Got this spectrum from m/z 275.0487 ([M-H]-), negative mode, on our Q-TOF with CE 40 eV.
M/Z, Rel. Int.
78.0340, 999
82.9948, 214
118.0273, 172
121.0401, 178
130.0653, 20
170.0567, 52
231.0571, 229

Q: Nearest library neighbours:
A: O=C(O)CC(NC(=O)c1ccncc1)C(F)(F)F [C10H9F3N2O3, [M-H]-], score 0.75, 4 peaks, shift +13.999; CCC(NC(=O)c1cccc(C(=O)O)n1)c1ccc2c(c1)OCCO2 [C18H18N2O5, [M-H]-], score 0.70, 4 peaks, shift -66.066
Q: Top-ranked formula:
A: C13H12N2O3S
Q: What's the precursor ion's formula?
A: C13H11N2O3S-
Q: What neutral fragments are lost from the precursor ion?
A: CO2 (carbon dioxide) to 231.0571
Q: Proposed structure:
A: CC(NC(=O)c1ccc(C(=O)O)nc1)c1ccsc1
Q: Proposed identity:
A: 5-{[1-(thiophen-3-yl)ethyl]carbamoyl}pyridine-2-carboxylic acid
